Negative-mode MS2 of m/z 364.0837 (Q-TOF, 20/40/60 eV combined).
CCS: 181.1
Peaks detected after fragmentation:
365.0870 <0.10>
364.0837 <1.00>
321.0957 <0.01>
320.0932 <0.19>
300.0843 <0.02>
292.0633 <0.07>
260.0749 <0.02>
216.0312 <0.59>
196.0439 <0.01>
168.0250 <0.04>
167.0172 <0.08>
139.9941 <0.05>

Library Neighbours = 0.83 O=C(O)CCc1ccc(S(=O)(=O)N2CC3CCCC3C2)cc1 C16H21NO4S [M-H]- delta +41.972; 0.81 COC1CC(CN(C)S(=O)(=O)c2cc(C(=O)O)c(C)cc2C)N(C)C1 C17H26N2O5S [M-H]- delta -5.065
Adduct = [M-H]-
Candidate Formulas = C15H18F3NO4S (+0.3 ppm), C13H21ClFN5S2 (-0.3 ppm), C10H13F2N7O6 (+3.9 ppm), C10H16ClF4N5O3 (+8.8 ppm); 115 CHNOPSFCl formulas within 10 ppm
Formula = C15H18F3NO4S
Fragments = 320.0932 C14H17F3NO2S-; 292.0633 C12H13F3NO2S-; 216.0312 C6H9F3NO2S-; 167.0172 C8H7O2S-; 139.9941 C6H4O2S-
Smiles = O=C(O)CCc1ccc(S(=O)(=O)N2CCCC(C(F)(F)F)C2)cc1
